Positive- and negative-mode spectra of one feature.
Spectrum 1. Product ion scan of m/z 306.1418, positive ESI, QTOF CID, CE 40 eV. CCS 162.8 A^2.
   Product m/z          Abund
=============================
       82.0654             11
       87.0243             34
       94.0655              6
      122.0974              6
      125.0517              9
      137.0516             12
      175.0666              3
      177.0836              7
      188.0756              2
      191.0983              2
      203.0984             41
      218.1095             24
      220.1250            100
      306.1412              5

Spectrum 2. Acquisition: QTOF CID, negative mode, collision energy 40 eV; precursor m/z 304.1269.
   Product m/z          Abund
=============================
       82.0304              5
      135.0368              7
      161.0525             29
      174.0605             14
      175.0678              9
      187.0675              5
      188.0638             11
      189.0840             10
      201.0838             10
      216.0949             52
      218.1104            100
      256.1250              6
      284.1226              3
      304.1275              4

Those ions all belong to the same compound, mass 305.1345 from 306.1418 as [M+H]+; 305.1342 from 304.1269 as [M-H]-.
- what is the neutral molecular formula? C16H17F2N3O
- Peak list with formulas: from the [M-H]- precursor, 218.1104 C12H13FN3-, 201.0838 C12H10FN2-, 175.0678 C10H8FN2-, 161.0525 C9H6FN2-, 135.0368 C7H4FN2-
- Give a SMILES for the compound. C1(F)CC1C(=O)N1CCC(c2nc3c(F)cccc3[nH]2)CC1
